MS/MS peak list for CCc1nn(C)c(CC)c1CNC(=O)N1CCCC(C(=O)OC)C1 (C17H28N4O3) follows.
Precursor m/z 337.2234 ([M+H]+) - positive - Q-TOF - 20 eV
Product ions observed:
(139.123,924)
(144.102,30)
(151.123,315)
(170.082,100)
(194.129,171)
(199.108,24)
(337.224,999)
CCS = 183.8
